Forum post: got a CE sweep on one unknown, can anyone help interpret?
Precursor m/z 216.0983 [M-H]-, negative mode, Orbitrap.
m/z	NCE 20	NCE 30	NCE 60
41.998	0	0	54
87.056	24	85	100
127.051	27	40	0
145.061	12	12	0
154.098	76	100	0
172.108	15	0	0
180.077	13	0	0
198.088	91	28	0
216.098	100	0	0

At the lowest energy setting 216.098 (C8H14N3O4-) is the base peak; at the highest, 87.056 (C3H7N2O-) is.
Q: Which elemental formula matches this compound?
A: C8H15N3O4
Q: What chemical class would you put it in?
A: Organic acids and derivatives > Carboxylic acids and derivatives > Amino acids, peptides, and analogues
Q: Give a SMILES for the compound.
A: CC(N)C(=O)NC(CCC(N)=O)C(=O)O
Q: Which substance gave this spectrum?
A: l-Alanyl-l-glutamine
